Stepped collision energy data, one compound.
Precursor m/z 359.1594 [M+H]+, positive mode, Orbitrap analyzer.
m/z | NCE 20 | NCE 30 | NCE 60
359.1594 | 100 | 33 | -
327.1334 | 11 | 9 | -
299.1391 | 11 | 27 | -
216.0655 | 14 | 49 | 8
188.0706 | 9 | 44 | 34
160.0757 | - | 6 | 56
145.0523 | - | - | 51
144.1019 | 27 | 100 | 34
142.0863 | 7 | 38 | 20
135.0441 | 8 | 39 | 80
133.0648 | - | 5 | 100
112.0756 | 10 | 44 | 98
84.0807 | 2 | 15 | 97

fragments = 327.1334 C18H19N2O4+; 299.1391 C17H19N2O3+; 216.0655 C12H10NO3+; 188.0706 C11H10NO2+; 160.0757 C10H10NO+; 145.0523 C9H7NO+; 144.1019 C7H14NO2+; 142.0863 C7H12NO2+
formula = C19H22N2O5
smiles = COC(=O)C1CCN(C(=O)Cc2cc(-c3ccc(OC)cc3)on2)CC1
